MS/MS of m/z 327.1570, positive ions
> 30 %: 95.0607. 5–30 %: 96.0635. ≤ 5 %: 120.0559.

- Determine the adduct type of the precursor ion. [M+H]+
- Monoisotopic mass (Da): 326.1491
- Suggest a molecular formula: C16H18N6O2
- Detected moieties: amide; pyridine; pyrazole
- Give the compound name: N-methyl-N-[(1-methyl-1H-pyrazol-4-yl)methyl]-3-[3-(pyridin-2-yl)-1,2,4-oxadiazol-5-yl]propanamide
- Annotated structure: CN(Cc1cnn(C)c1)C(=O)CCc1nc(-c2ccccn2)no1
- Instrument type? Bruker timsTOF Pro 2
- CE: 40 eV
- CCS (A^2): 167.0
